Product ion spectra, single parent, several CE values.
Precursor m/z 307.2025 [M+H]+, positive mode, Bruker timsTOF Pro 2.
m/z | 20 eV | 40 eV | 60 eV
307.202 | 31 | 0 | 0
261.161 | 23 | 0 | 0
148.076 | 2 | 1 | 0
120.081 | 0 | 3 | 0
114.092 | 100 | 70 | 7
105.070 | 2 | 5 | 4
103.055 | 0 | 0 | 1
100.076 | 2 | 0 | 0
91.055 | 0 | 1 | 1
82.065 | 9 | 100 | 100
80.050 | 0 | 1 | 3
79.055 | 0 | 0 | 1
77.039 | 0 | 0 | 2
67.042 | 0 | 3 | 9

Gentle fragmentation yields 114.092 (C6H12NO+) as the main ion, while stronger fragmentation makes 82.065 (C5H8N+) the main ion.
FRAGMENTS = 261.161 C15H21N2O2+, 114.092 C6H12NO+, 82.065 C5H8N+
FORMULA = C17H26N2O3
SMILES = CCOCc1ccccc1CNC(=O)C1CC(OC)CN1C
